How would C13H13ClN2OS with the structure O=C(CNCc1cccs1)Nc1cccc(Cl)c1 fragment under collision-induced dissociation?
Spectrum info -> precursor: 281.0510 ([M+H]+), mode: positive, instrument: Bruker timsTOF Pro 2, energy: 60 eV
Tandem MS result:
97.011	999 <C5H5S+>
144.069	65
143.028	61
172.060	55
134.062	53
105.059	51 <C7H7N+>
144.067	51 <C9H8N2+>
133.064	42
117.060	35
Collision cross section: 169.9
